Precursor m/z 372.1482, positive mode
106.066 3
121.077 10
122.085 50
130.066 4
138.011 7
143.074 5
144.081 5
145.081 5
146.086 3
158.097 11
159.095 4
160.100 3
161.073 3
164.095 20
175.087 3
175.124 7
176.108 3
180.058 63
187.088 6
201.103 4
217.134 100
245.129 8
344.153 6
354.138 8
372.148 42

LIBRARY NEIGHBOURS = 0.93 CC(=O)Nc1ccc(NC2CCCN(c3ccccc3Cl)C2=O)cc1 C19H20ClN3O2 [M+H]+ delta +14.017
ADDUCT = [M+H]+
CANDIDATE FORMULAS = C12H24Cl2FN7O (+1.6 ppm), C20H22ClN3O2 (+2.3 ppm), C13H25NO11 (-4.9 ppm); 77 CHNOPSFCl formulas within 10 ppm
FORMULA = C20H22ClN3O2
FRAGMENTS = 217.134 C13H17N2O+; 180.058 C10H11ClN+; 122.085 C7H10N2+
NAME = N-(4-{[1-(2-chlorophenyl)-2-oxopiperidin-3-yl]amino}-2-methylphenyl)acetamide
SMILES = c1cccc(N2CCCC(Nc3ccc(NC(C)=O)c(C)c3)C2=O)c1Cl
INSTRUMENT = Bruker timsTOF Pro 2
COLLISION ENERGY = 20/40/60 eV combined
CCS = 194.6
